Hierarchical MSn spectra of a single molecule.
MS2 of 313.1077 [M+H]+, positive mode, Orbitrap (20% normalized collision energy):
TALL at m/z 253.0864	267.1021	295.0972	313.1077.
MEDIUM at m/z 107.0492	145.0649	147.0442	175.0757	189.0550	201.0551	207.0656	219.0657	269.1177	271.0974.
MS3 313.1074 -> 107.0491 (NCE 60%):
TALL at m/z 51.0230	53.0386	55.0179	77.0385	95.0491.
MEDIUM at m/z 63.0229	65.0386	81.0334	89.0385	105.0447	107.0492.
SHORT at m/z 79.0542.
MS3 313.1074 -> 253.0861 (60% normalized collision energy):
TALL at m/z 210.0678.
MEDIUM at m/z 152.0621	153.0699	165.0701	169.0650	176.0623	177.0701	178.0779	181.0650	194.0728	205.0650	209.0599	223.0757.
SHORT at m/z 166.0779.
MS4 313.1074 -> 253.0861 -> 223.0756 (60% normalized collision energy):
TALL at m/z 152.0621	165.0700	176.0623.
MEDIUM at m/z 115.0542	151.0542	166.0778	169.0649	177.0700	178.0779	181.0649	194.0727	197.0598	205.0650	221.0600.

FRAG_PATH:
C18H17O5+ -(C11H10O4)-> C7H7O+
C18H17O5+ -(C2H4O2)-> C16H13O3+ -(CH2O)-> C15H11O2+
FORMULA	C18H16O5
NAME	Puerol B
SMILES	COc1ccc(C2=CC(=O)OC2Cc2ccc(O)cc2)c(O)c1
